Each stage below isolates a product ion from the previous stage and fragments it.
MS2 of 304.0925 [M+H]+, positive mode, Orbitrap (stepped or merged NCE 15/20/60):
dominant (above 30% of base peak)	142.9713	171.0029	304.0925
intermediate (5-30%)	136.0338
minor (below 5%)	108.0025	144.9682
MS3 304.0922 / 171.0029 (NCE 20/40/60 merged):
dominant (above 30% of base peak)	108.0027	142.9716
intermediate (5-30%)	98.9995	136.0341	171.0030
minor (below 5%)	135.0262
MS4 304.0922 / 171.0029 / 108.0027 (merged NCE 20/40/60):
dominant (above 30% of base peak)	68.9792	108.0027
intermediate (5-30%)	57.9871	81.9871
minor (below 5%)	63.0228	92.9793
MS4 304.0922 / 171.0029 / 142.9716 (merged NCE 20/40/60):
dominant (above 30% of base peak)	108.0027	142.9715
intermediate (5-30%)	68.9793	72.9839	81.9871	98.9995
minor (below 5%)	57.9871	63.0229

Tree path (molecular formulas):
C17H19ClNS+, minus C9H11N gives C8H8ClS+, minus C2H4Cl gives C6H4S+
C17H19ClNS+, minus C9H11N gives C8H8ClS+, minus C2H4 gives C6H4ClS+
Question: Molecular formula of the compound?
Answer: C17H18ClNS
Question: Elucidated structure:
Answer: c1(Cl)ccc(SCCN2CCc3ccccc3C2)cc1
